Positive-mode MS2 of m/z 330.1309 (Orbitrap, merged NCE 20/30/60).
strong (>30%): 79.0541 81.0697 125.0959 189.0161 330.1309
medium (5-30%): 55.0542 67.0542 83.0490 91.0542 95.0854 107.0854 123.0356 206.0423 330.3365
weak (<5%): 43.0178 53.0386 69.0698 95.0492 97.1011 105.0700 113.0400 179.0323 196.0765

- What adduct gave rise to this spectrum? [M+H]+
- MolecularFormula: C16H18F3NO3
- What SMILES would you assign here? O=C(NC1CCC12CCOCC2)c1cccc(OC(F)(F)F)c1
